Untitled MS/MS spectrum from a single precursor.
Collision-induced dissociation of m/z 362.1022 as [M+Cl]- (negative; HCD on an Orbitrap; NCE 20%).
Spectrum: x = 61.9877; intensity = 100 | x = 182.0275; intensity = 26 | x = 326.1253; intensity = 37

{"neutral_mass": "327.1331", "precursor_ion": "C16H17ClN5O3-", "fragments": "326.1253 C16H16N5O3-", "neutral_losses": "ClH (hydrogen chloride) to 326.1253", "formula": "C16H17N5O3", "rdbe": "11", "groups": "urea, benzene ring", "smiles": "O=C(Nc1ccc2c(c1)OCO2)N1CC(n2cc(C3CC3)nn2)C1"}
